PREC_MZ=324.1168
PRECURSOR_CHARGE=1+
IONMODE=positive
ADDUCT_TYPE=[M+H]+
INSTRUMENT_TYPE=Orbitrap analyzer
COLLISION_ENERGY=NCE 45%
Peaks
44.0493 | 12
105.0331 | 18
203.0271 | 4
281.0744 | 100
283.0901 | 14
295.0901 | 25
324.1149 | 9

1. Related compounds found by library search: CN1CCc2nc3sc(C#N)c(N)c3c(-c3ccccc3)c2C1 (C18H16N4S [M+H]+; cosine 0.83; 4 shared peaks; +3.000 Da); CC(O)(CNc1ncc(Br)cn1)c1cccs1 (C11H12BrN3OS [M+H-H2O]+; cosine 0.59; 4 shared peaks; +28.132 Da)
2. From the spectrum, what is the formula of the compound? C18H17N3OS
3. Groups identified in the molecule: ketone; tertiary amine; nitrile; thioether; benzene ring; pyridine
4. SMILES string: CN1CCc2nc(SCC(=O)c3ccccc3)c(C#N)cc2C1
